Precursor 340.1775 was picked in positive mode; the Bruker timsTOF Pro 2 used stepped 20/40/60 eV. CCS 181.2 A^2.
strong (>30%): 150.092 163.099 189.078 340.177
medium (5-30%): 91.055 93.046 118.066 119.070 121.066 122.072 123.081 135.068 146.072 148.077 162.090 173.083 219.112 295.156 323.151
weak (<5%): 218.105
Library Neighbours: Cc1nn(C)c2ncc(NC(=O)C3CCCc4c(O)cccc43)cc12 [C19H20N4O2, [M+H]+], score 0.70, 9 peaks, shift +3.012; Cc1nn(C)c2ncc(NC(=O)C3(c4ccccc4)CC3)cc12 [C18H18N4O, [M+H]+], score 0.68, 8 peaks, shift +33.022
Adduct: [M+H]+
Candidate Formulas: C18H21N5O2 (+2.1 ppm), C17H26ClN3O2 (-3.3 ppm), C15H27F2NO3S (+6.6 ppm), C12H26ClN5O4 (+8.5 ppm); 33 CHNOPSFCl formulas within 10 ppm
Formula: C18H21N5O2
Fragments: 189.078 C9H9N4O+, 163.099 C8H11N4+, 150.092 C9H12NO+
Smiles: COc1cccc(CC(N)C(=O)Nc2cnc3c(c2)c(C)nn3C)c1
